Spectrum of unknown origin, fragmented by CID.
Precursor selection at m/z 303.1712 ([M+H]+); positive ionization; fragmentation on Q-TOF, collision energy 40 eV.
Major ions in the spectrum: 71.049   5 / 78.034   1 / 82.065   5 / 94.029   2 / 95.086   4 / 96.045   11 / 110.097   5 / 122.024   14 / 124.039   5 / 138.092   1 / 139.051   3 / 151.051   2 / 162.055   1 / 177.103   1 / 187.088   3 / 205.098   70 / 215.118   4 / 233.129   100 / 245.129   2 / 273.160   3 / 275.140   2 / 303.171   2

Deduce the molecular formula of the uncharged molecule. C17H22N2O3. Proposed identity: 6-[2-(oxolan-3-yloxy)pyridine-4-carbonyl]-6-azaspiro[3.4]octane. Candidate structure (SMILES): O=C(c1ccnc(OC2CCOC2)c1)N1CCC2(CCC2)C1.
